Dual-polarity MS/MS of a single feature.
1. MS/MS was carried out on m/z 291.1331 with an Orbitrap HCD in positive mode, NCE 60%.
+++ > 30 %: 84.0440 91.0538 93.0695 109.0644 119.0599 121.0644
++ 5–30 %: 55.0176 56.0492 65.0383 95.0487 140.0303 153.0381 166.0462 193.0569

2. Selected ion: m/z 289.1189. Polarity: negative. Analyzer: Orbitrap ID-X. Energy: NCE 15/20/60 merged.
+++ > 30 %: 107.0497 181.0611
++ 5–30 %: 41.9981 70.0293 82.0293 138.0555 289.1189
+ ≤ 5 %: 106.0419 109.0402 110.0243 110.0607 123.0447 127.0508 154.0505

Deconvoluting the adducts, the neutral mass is 290.1258 from 291.1331 as [M+H]+; 290.1262 from 289.1189 as [M-H]-.
Formula	C15H18N2O4
Fragments	from the [M-H]- precursor, 181.0611 C8H9N2O3-; 138.0555 C7H8NO2-; 107.0497 C7H7O-; 82.0293 C4H4NO-; 70.0293 C3H4NO-
Smiles	Cc1ccc(OCCC(=O)NC2CCC(=O)NC2=O)cc1
